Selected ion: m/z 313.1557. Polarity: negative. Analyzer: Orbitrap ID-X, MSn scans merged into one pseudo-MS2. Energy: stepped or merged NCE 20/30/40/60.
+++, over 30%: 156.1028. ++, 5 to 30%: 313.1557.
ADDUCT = [M-H]-
CANDIDATE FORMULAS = C18H22N2O3 (-0.2 ppm), C15H26ClF3O (+1.7 ppm), C11H22N8OS (-2.4 ppm), C11H28ClN4O2P (-2.8 ppm), C13H25F3N2OS (-3.2 ppm); 17 CHNOPSFCl formulas within 5 ppm
FORMULA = C18H22N2O3
SMILES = Cc1[nH]c2ccccc2c1C(=O)N1CCCC(CCC(=O)O)C1
